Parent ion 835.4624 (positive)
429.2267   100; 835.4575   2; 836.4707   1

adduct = [2M+Na]+
formula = C24H30N4O2
fragments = 429.2267 C24H30N4NaO2+
rdbe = 12
instrument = Bruker timsTOF Pro 2
collision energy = 20 eV
ccs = 290.7
